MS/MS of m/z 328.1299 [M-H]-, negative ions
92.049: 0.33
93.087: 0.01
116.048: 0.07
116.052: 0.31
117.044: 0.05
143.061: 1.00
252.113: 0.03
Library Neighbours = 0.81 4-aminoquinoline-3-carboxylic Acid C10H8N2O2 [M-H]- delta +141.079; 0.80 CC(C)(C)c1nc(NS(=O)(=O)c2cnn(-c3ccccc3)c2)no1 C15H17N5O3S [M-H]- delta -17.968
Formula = C17H19N3O4
Precursor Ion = C17H18N3O4-
Fragments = 252.113 C15H14N3O-; 143.061 C9H7N2-; 92.049 C6H6N-
Smiles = COC1CN(C(=O)c2ccn(-c3ccccc3)n2)C(C)(C(=O)O)C1
Instrument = Bruker timsTOF Pro 2
Collision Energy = 40 eV
Ccs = 182.8
